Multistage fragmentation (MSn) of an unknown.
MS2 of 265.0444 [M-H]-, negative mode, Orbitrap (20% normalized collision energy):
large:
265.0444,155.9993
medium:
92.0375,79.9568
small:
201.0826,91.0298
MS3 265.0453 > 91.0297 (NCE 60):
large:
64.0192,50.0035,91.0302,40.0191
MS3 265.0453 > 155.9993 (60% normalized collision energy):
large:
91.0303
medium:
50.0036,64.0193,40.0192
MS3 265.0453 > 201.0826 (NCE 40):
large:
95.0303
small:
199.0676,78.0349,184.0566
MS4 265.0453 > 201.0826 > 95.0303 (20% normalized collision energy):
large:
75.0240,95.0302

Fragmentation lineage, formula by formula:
C12H10FN2O2S- -(C7H7FO2S)-> C5H3N2-
C12H10FN2O2S- -(C7H6F)-> C5H4N2O2S-
1. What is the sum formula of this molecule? C12H11FN2O2S
2. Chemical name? 1-(4-fluorophenyl)-N-(pyridin-3-yl)methanesulfonamide
3. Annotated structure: c1cc(CS(=O)(=O)Nc2cccnc2)ccc1F
